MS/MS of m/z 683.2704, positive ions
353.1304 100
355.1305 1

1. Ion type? [2M+Na]+
2. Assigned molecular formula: C18H22N2O2S
3. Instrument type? Bruker timsTOF Pro 2
4. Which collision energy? 20 eV
5. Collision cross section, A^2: 250.0
